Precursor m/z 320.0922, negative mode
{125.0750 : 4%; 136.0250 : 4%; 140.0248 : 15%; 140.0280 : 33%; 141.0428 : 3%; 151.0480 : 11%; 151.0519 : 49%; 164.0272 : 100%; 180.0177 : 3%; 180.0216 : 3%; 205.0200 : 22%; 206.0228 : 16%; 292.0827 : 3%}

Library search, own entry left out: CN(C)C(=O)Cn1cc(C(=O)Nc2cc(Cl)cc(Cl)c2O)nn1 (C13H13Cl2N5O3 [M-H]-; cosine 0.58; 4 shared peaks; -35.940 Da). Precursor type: [M-H]-. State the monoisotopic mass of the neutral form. 321.0993. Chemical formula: C14H16ClN5O2. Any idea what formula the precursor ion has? C14H15ClN5O2-. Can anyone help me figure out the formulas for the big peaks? 151.0480 C5H5N5O-; 140.0280 C7H7ClN-. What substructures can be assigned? amide; benzene ring; aryl chloride. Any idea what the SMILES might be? CN(C)C(=O)Cn1cc(C(=O)Nc2ccc(C)c(Cl)c2)nn1. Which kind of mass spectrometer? Bruker timsTOF Pro 2. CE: 20/40/60 eV combined. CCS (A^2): 182.3.
